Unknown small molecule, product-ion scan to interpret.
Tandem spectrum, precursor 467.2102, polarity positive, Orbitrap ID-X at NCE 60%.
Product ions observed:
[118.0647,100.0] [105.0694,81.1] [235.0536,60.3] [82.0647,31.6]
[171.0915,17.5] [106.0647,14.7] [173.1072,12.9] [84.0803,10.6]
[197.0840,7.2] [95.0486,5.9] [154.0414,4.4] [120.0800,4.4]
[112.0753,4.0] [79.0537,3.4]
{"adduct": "[M+H]+", "formula": "C25H30N4O3S", "smiles": "C(=O)(NCCc1ccccc1)C1CCN(S(=O)(=O)c2c(C)nn(-c3ccccc3)c2C)CC1"}
